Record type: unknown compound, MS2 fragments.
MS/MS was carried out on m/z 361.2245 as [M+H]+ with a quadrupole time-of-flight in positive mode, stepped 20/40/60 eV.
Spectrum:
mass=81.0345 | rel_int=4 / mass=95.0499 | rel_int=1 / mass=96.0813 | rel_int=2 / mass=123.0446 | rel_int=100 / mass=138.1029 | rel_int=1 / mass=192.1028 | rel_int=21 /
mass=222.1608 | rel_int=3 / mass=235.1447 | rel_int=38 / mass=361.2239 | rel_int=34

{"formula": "C19H28N4O3", "smiles": "CCCCc1nc(CN2CCC(NC(=O)c3cc(C)oc3C)CC2)no1"}
